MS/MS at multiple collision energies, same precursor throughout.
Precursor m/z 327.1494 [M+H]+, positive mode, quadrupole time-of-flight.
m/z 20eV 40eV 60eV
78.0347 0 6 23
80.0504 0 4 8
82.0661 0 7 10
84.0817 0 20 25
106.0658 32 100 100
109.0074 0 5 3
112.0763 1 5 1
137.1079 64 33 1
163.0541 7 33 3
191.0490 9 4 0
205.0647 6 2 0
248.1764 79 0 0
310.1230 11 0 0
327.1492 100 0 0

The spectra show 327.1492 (C14H23N4O3S+) as the strongest signal at low energy, with 106.0658 (C7H8N+) taking its place at high energy.
FRAGMENTS: 310.1230 C14H20N3O3S+; 248.1764 C14H22N3O+; 137.1079 C8H13N2+; 106.0658 C7H8N+; 84.0817 C5H10N+; 82.0661 C5H8N+; 78.0347 C5H4N+
FORMULA: C14H22N4O3S
SMILES: C1CN(S(N)(=O)=O)CCC1C(=O)N(C)C(C)c1ccccn1
NAME: N-methyl-N-[1-(pyridin-2-yl)ethyl]-1-sulfamoylpiperidine-4-carboxamide
